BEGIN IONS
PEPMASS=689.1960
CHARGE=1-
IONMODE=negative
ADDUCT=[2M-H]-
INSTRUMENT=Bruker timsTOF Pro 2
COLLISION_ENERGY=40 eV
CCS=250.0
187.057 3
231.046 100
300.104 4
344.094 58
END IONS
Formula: C18H16FNO5. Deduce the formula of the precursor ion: C36H31F2N2O10-. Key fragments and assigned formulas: 344.094 C18H15FNO5-; 300.104 C17H15FNO3-; 187.057 C12H8FO-. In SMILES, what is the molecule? O=C(O)C1COCCN1C(=O)c1ccc(Oc2cccc(F)c2)cc1.
